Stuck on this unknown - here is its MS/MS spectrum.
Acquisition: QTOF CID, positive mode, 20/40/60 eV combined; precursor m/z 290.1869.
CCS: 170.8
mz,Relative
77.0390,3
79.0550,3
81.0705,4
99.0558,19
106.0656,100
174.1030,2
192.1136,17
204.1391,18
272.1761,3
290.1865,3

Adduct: [M+H]+
Neutral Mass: 289.1790
Precursor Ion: C16H24N3O2+
Fragments: 204.1391 C13H18NO+, 192.1136 C10H14N3O+, 106.0656 C7H8N+, 99.0558 C4H7N2O+, 81.0705 C6H9+
Diagnostic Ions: 77.0390 = phenyl
Formula: C16H23N3O2
Rdbe: 7
Groups: amide, urea, benzene ring
Smiles: CC(C)CCC(=O)Nc1ccccc1CN1CCNC1=O
